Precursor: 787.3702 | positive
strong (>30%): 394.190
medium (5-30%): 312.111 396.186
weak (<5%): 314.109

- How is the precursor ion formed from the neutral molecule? [2M+H]+
- What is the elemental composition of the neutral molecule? C20H28ClN3O3
- IHD? 8
- Enter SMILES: C(NC(=O)c1cnc(OC2CCCCC2)c(Cl)c1)C1CCN(C(C)=O)CC1
- Instrument: Bruker timsTOF Pro 2
- Energy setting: 20 eV
- CCS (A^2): 277.7
